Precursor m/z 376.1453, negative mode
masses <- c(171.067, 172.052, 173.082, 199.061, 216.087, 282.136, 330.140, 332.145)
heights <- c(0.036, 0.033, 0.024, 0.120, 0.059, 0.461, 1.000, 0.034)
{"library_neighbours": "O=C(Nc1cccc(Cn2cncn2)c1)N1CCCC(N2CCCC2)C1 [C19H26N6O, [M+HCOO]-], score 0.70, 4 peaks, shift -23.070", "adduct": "[M+HCOO]-", "neutral_mass": "331.1467", "formula": "C16H21N5OS", "fragments": "330.140 C16H20N5OS-, 282.136 C15H16N5O-, 199.061 C10H7N4O-", "smiles": "CSC1CCCC1NC(=O)NCc1cccc(-n2cncn2)c1", "name": "3-[2-(methylsulfanyl)cyclopentyl]-1-{[3-(1H-1,2,4-triazol-1-yl)phenyl]methyl}urea", "instrument": "Bruker timsTOF Pro 2", "collision_energy": "20 eV", "ccs": "188.7"}
